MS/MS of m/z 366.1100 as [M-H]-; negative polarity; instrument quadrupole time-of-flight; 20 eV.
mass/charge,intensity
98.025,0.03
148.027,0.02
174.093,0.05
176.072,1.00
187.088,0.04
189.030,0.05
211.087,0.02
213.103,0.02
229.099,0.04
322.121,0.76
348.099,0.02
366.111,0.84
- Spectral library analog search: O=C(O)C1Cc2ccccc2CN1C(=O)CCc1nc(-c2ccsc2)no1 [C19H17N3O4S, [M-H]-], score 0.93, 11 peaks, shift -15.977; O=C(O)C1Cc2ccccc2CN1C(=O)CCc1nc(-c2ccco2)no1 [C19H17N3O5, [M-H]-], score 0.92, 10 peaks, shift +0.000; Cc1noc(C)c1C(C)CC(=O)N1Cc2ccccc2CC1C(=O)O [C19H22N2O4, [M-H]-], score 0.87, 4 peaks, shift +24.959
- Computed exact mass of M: 367.1168
- Chemical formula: C19H17N3O5
- Substructures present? carboxylic acid; amide; benzene ring; furan
- Any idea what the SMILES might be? O=C(O)C1Cc2ccccc2CN1C(=O)CCc1nc(-c2ccoc2)no1
